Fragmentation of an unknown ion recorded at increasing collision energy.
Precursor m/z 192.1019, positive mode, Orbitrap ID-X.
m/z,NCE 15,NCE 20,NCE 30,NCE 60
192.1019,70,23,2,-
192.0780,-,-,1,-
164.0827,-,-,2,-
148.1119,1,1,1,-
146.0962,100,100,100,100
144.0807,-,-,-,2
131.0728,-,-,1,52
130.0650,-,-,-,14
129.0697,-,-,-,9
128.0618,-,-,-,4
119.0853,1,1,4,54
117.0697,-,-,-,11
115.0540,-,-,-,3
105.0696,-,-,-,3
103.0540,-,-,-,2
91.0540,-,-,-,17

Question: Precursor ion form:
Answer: [M+H]+
Question: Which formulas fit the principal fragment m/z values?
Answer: 146.0962 C10H12N+; 131.0728 C9H9N+; 130.0650 C9H8N+; 119.0853 C9H11+; 117.0697 C9H9+; 91.0540 C7H7+
Question: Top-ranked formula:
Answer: C11H13NO2
Question: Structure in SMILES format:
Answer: Cc1cccc2c1CCNC2C(=O)O
